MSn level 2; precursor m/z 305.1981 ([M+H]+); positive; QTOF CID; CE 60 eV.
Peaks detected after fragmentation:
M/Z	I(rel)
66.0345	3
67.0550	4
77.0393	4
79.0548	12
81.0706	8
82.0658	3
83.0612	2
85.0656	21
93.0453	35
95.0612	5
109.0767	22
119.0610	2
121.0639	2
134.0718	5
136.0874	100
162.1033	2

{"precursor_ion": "C16H25N4O2+", "formula": "C16H24N4O2", "rdbe": "7", "groups": "amide; aniline nitrogen; piperazine", "smiles": "Cc1nccnc1N1CCN(C(=O)CC2CCCCO2)CC1", "name": "1-[4-(3-methylpyrazin-2-yl)piperazin-1-yl]-2-(oxan-2-yl)ethan-1-one"}
